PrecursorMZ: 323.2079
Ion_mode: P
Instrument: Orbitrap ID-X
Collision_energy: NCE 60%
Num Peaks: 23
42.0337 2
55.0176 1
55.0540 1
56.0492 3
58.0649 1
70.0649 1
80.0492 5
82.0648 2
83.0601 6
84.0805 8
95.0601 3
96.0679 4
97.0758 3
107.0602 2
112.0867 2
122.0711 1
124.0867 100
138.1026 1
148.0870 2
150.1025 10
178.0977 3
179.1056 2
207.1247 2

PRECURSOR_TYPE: [M+H]+
Formula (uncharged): C16H26N4O3
Suggested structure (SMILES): Cc1cc(N2CCC(N3CC(CO)OC(C)(C)C3)C2=O)n(C)n1
